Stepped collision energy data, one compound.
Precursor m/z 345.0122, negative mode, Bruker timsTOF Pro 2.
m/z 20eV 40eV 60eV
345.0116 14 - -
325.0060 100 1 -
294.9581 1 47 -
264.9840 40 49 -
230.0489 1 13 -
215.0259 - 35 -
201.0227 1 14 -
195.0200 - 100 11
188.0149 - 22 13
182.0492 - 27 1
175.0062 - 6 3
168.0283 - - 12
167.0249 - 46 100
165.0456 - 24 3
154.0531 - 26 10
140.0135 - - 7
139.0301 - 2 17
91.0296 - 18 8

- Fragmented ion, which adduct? [M-H]-
- Which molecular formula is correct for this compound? C13H12ClFN2O4S
- Enter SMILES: COc1cc(F)c(S(=O)(=O)Nc2ncccc2Cl)cc1OC
